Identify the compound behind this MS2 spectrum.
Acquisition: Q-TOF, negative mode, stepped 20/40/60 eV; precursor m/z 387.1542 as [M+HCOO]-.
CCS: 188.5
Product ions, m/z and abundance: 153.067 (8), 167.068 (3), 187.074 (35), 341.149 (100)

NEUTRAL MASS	342.1555
PRECURSOR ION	C18H22F3N2O4-
FRAGMENTS	341.149 C17H20F3N2O2-; 187.074 C10H10F3-; 153.067 C7H9N2O2-
NEUTRAL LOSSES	CH2O2 (formic acid from the adduct) to 341.149
FORMULA	C17H21F3N2O2
RDBE	7
GROUPS	amide, benzene ring, trifluoromethyl
SMILES	CC(C)(C(=O)NCCNC(=O)C1CC1)c1cccc(C(F)(F)F)c1
NAME	N-[2-(cyclopropylformamido)ethyl]-2-methyl-2-[3-(trifluoromethyl)phenyl]propanamide
